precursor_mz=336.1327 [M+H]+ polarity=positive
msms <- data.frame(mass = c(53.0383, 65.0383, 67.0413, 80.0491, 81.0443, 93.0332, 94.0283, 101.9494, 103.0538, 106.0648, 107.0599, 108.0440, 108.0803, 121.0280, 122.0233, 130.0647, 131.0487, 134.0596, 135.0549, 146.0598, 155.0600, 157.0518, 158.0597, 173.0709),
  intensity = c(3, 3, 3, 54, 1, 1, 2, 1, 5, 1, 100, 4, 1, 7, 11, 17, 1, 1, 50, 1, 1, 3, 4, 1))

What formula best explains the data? C19H17N3O3. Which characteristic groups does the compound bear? urea, benzene ring, furan. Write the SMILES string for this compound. Cc1ccc(NC(=O)N2N=C(c3ccco3)CC2c2ccco2)cc1. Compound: 3,5-di(2-furyl)-N-(4-methylphenyl)-4,5-dihydro-1H-pyrazole-1-carboxamide. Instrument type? Orbitrap ID-X. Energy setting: NCE 60.
